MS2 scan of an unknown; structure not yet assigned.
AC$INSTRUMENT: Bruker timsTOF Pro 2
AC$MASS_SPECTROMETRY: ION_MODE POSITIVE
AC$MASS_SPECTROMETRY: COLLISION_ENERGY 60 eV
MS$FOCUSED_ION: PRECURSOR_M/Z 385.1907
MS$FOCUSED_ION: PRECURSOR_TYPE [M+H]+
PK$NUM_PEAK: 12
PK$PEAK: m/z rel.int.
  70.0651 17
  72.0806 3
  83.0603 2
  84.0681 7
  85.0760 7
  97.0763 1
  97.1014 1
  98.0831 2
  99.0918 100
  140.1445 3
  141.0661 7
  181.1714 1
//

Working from [M+H]+: M = 385.1907 - 1.0073 = 384.1834 Da.
Mass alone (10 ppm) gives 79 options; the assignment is C17H28N4O4S, error +0.8 ppm, RDBE 6.
Going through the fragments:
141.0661 C6H9N2O2+, loss of C11H20N2O2S
99.0918 C5H11N2+, loss of C12H18N2O4S
85.0760 C4H9N2+, loss of C13H20N2O4S
84.0681 C4H8N2+, loss of C13H21N2O4S
70.0651 C4H8N+, loss of C13H21N3O4S
The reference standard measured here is 5-{[4-(cyclohexylmethyl)piperazin-1-yl]sulfonyl}-1,3-dimethyl-1,2,3,4-tetrahydropyrimidine-2,4-dione, C17H28N4O4S, Cn1cc(S(=O)(=O)N2CCN(CC3CCCCC3)CC2)c(=O)n(C)c1=O.
